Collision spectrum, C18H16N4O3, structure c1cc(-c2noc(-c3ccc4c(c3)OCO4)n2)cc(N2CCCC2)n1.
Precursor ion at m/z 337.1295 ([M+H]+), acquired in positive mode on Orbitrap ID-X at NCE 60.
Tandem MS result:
148.0504; 12 = C7H6N3O+ | 149.0232; 18 | 174.1025; 4 | 188.0822; 6 | 190.0975; 100 | 295.0828; 19 = C15H11N4O3+ | 335.1140; 16 | 337.1296; 54 = C18H17N4O3+
